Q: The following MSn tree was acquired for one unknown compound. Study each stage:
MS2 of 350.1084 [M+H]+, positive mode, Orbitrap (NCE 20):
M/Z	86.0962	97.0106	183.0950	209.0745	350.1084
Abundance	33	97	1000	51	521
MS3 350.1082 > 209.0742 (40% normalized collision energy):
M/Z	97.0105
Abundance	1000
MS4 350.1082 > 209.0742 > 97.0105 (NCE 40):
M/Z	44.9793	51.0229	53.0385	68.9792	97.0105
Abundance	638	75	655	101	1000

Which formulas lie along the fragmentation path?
C17H21ClN3OS+ -(C7H8ClN)-> C10H13N2OS+ -(C5H8N2O)-> C5H5S+
FORMULA: C17H20ClN3OS
SMILES: O=C(NCc1ccc(Cl)cc1)NC1CCN(Cc2ccsc2)C1
